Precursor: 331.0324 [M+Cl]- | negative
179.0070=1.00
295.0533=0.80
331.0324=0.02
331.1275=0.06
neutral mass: 296.0620
formula: C10H11F3N2O5
fragments: 295.0533 C10H10F3N2O5-
neutral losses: ClH (hydrogen chloride) to 295.0533
groups: alcohol; pyrimidine; trifluoromethyl
smiles: O=c1[nH]c(=O)n(C2CC(O)C(CO)O2)cc1C(F)(F)F
name: Trifluridine
instrument: Orbitrap ID-X
collision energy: NCE 15%
